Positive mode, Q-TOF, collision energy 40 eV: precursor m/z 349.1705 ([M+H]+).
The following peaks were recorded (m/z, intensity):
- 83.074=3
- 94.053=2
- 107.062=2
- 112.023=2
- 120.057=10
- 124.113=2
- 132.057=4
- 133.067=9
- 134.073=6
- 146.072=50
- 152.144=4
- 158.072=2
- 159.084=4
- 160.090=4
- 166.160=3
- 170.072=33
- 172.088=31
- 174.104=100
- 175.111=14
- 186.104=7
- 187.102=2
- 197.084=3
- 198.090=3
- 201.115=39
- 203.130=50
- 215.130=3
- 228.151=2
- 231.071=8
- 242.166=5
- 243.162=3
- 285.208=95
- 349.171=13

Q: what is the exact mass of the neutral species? 348.1620
What's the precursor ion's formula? C17H25N4O2S+
Note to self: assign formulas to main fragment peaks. 231.071 C11H11N4S+; 203.130 C11H15N4+; 201.115 C11H13N4+; 174.104 C10H12N3+; 172.088 C10H10N3+; 170.072 C10H8N3+; 146.072 C8H8N3+; 120.057 C6H6N3+
What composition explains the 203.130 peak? C11H15N4+
Seeing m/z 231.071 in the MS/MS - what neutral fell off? C6H14O2
MolecularFormula: C17H24N4O2S
Calculate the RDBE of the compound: 8
Functional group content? sulfonamide; pyridine; piperidine
Q: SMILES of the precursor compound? CC(C)C1(S(=O)(=O)N2CCCC(c3nnc4ccccn34)C2)CC1
